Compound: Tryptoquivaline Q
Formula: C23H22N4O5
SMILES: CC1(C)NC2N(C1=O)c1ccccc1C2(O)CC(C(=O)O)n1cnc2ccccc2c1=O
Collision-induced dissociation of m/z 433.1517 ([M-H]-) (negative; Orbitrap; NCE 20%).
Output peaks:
mz: 145.041; rel: 100; ion: C8H5N2O- / mz: 243.113; rel: 91; ion: C14H15N2O2- / mz: 371.149; rel: 2; ion: C22H19N4O2- / mz: 389.160; rel: 64; ion: C22H21N4O3- / mz: 433.150; rel: 34; ion: C23H21N4O5-
